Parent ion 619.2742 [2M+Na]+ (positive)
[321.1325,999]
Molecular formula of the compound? C16H18N4O2
Instrument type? Bruker timsTOF Pro 2
Which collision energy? 40 eV
CCS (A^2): 254.4
